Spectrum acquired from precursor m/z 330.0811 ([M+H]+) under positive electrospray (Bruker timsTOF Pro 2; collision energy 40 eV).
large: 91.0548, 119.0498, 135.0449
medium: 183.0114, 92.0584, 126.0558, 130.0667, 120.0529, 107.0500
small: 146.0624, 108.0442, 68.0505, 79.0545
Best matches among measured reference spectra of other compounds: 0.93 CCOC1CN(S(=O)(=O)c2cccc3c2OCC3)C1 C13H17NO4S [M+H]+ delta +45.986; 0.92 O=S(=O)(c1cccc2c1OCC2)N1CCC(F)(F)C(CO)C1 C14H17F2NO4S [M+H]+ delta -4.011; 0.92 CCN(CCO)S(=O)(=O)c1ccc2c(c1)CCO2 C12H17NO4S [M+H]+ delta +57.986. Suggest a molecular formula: C14H16FNO5S. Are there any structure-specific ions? 91.0548 = benzyl/tropylium. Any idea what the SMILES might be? c1ccc2c(c1S(=O)(=O)N1CCC(C(F)C(=O)O)C1)OCC2.
